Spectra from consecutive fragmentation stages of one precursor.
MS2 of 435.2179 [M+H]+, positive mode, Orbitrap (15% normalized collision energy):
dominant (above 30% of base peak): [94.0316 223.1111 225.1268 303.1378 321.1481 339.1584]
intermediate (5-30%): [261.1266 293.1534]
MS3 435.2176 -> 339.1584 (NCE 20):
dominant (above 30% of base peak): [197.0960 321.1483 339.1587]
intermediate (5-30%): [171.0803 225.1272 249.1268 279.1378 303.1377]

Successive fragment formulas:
C24H32FO6+ -(C3H9FO2)-> C21H23O4+
Formula: C24H31FO6
Class: Hydroxysteroids
Smiles: CC1(C)OC2CC3C4CC(F)C5=CC(=O)C=CC5(C)C4C(O)CC3(C)C2(C(=O)CO)O1
Name: flunisolide
